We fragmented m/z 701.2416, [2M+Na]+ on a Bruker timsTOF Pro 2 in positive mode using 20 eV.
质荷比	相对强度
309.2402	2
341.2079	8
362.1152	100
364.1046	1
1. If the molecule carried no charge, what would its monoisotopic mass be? 339.1253
2. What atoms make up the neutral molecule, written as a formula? C15H21N3O4S
3. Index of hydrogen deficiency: 7
